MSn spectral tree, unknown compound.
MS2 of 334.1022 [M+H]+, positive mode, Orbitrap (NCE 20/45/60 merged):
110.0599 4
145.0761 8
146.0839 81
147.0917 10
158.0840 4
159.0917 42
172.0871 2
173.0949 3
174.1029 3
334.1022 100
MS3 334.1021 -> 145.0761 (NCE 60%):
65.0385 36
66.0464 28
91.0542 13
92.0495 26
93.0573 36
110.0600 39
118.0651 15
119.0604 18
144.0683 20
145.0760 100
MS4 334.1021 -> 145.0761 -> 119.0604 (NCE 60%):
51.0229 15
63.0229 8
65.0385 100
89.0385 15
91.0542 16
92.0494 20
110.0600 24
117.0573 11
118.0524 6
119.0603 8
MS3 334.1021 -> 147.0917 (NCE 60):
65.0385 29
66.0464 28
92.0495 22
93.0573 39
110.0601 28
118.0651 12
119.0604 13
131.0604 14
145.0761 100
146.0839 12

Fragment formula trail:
C16H17FN3O2S+ -(C7H8FNO2S)-> C9H9N2+ -(C2H2)-> C7H7N2+
C16H17FN3O2S+ -(C7H6FNO2S)-> C9H11N2+
1. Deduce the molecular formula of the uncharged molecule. C16H16FN3O2S
2. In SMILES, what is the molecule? Cc1ccn2cc(CCNS(=O)(=O)c3ccc(F)cc3)nc2c1
